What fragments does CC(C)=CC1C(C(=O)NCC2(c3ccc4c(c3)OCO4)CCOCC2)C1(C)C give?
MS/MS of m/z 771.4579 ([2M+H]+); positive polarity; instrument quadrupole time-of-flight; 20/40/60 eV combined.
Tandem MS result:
tall [>30%]	123.1174 / 151.1122 / 386.2337
medium [5-30%]	81.0707 / 109.0651 / 201.0931 / 219.1026 / 262.1085
short [<5%]	69.0700 / 133.1016 / 168.1415 / 173.0613 / 236.1291
